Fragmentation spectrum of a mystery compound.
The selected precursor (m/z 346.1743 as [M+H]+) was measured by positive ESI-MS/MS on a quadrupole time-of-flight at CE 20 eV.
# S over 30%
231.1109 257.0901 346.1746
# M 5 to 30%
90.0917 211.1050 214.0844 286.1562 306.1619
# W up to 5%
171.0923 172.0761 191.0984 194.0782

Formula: C16H22F3N3O2
Propose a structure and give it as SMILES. CCC(CO)NC(=O)NC1CCN(c2ccccc2C(F)(F)F)C1
Putative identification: 3-[(2S)-1-hydroxybutan-2-yl]-1-{1-[2-(trifluoromethyl)phenyl]pyrrolidin-3-yl}urea
